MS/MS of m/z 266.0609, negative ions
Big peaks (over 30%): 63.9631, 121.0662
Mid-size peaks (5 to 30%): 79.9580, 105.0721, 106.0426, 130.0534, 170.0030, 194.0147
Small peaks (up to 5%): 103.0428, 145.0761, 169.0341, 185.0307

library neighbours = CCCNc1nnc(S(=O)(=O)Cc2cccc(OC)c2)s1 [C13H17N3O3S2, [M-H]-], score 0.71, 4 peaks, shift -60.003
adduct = [M-H]-
neutral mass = 267.0678
candidate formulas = C11H13N3O3S (+1.6 ppm), C7H12F2N5O2P (-5.6 ppm), C8H12ClF2N5O (-6.2 ppm), C12H14NO4P (+8.0 ppm), C11H13F4NS (-8.6 ppm); 28 CHNOPSFCl formulas within 10 ppm
formula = C11H13N3O3S
smiles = CCc1cccc(S(=O)(=O)Nc2nonc2C)c1
instrument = Bruker timsTOF Pro 2
collision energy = 60 eV
ccs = 159.3
